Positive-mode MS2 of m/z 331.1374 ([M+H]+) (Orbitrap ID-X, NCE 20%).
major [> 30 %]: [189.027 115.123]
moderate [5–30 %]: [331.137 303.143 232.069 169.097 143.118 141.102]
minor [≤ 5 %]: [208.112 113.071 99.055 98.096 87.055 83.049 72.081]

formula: C14H17F3N4O2
smiles: CC(C)C1C(=O)NCCN1C(=O)Nc1ccc(C(F)(F)F)nc1
